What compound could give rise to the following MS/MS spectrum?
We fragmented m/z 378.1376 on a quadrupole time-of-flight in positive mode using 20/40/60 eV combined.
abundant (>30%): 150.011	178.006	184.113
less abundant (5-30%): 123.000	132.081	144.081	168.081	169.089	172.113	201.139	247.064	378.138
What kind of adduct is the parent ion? [M+H]+. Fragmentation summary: 247.064 C13H12ClN2O+, 201.139 C13H17N2+, 184.113 C13H14N+, 178.006 C9H5ClNO+, 169.089 C12H11N+, 168.081 C12H10N+, 150.011 C8H5ClN+, 132.081 C9H10N+. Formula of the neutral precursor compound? C22H20ClN3O. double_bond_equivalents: 14. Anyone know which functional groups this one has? amide; benzene ring; indole; pyrrolidine; aryl chloride. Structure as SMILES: Cn1cc(C2CCN(C(=O)c3[nH]c4ccccc4c3Cl)C2)c2ccccc21.
